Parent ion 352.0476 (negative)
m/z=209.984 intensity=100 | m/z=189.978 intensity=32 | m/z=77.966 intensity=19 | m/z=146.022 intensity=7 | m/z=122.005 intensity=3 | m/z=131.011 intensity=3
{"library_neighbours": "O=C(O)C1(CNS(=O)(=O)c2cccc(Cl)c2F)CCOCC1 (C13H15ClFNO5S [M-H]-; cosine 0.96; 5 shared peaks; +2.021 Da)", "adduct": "[M-H]-", "neutral_mass": "353.0545", "candidate_formulas": "C13H14F3NO5S (+1.1 ppm), C13H8N9O2P (+2.9 ppm), C9H22ClFN3O2PS2 (-4.2 ppm), C14H13F2N5S2 (-9.0 ppm); 119 CHNOPSFCl formulas within 10 ppm", "formula": "C13H14F3NO5S", "fragments": "209.984 C6H3F3NO2S-, 189.978 C6H2F2NO2S-, 77.966 NO2S-", "rdbe": "6", "smiles": "O=C(O)C1(CNS(=O)(=O)c2cc(F)c(F)cc2F)CCOCC1", "instrument": "Bruker timsTOF Pro 2", "collision_energy": "40 eV", "ccs": "169.3"}
